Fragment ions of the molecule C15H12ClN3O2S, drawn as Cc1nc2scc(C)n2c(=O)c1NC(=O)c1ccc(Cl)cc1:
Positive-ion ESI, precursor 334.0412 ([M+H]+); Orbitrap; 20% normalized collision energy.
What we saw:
138.9945 36
153.0480 8
290.0516 3
316.0307 100
334.0413 30
